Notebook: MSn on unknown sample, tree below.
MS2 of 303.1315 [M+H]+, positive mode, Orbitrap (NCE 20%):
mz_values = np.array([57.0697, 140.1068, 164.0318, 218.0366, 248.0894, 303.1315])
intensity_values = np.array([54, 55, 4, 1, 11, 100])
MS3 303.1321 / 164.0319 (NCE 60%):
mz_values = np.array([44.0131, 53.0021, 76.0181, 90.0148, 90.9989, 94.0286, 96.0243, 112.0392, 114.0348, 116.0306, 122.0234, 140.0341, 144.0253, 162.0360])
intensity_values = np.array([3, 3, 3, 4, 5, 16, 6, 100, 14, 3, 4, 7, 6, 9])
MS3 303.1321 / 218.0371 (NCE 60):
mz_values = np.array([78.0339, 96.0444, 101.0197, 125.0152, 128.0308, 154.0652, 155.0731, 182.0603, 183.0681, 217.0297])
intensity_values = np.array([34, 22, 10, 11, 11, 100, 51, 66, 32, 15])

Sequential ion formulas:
C14H18F3N2O2+, minus C8H13NO gives C6H5F3NO+
- Elemental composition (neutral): C14H17F3N2O2
- Structure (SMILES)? CC(C)(C)C(=O)N1CC(Oc2ccnc(C(F)(F)F)c2)C1
